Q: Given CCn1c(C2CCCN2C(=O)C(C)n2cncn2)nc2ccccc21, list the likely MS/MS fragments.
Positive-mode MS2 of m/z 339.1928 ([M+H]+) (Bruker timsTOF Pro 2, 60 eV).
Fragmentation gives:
Ion at 119.0614, int. 24 | Ion at 131.0613, int. 17 | Ion at 132.0688, int. 28 | Ion at 145.0774, int. 15 | Ion at 147.0925, int. 16 | Ion at 156.0693, int. 96 | Ion at 158.0841, int. 11 | Ion at 169.0771, int. 68 | Ion at 171.0927, int. 100 | Ion at 183.0926, int. 18 | Ion at 184.1004, int. 33 | Ion at 199.1242, int. 57
Ion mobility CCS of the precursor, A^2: 176.2
